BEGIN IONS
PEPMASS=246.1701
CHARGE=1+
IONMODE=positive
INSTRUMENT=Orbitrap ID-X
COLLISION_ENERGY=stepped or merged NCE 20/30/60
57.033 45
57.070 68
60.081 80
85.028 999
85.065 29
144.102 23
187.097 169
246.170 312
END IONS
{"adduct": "[M]+", "precursor_ion": "C12H24NO4+", "fragments": "187.097 C9H15O4+, 85.028 C4H5O2+, 60.081 C3H10N+, 57.070 C4H9+, 57.033 C3H5O+", "neutral_losses": "C3H9N (trimethylamine) to 187.097", "diagnostic_ions": "85.028 = acylcarnitine marker; 60.081 = protonated trimethylamine; 57.070 = butyl cation", "formula": "C12H24NO4+", "class": "Quaternary ammonium salts", "np_class": "Fatty acids > Fatty esters", "groups": "carboxylic acid, ester, quaternary ammonium", "smiles": "CC(C)CC(=O)OC(CC(=O)O)C[N+](C)(C)C", "name": "isovaleryl-l-carnitine", "reported_from": "Panax ginseng"}
